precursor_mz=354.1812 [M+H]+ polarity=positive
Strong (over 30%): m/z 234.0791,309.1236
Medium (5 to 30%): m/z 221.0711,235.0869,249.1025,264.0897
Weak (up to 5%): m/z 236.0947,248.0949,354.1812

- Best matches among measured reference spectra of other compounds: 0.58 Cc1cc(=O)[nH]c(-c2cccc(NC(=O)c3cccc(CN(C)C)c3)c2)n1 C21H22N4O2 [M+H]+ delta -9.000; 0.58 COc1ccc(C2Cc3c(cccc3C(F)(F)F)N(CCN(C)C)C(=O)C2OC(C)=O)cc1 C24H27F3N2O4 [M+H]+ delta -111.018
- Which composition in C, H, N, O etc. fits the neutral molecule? C20H23N3O3
- Molecule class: Organoheterocyclic compounds > Pyridines and derivatives > Phenylpyridines
- Structural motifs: methoxy, tertiary amine, benzene ring, pyridine
- Give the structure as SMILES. COc1cc(-c2cn(C)c(=O)c3cnccc23)cc(OC)c1CN(C)C
- MS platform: Orbitrap ID-X
- Collision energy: NCE 15/20/60 merged
